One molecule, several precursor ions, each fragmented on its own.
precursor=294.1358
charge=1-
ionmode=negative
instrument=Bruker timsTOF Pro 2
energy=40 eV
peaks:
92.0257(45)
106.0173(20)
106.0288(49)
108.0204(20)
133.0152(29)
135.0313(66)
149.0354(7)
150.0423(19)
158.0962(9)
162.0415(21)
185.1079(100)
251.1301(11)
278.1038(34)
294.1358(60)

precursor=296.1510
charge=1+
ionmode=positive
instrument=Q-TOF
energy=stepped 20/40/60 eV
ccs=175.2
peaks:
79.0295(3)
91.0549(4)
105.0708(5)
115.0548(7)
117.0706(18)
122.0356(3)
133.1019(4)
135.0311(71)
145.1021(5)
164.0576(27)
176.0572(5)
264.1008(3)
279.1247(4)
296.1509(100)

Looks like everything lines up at 295.1431 from 294.1358 as [M-H]-, 295.1437 from 296.1510 as [M+H]+ neutral.
{"formula": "C16H17N5O", "fragments": "from the [M-H]- precursor, 278.1038 C15H12N5O-, 162.0415 C6H4N5O-, 150.0423 C5H4N5O-, 135.0313 C5H3N4O-, 133.0152 C5HN4O-", "smiles": "CCc1ccc2c(c1)CN(c1nc(=O)c3cn[nH]c3[nH]1)CC2"}
